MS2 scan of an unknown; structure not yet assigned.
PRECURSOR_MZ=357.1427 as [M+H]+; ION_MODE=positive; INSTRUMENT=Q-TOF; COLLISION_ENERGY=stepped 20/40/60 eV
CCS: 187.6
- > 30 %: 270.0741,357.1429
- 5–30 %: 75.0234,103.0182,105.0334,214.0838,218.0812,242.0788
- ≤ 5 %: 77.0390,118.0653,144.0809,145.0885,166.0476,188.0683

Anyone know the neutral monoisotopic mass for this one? 356.1348
Which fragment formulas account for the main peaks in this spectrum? 270.0741 C13H11F3NO2+; 214.0838 C11H11F3N+; 103.0182 C7H3O+
What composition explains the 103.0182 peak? C7H3O+
Peaks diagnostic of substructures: 105.0334 = benzoyl, 77.0390 = phenyl
Suggest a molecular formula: C17H19F3N2O3
What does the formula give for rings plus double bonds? 8
Assigned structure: O=C(c1ccc(C(=O)N2CCC(C(F)(F)F)C2)cc1)N1CCOCC1
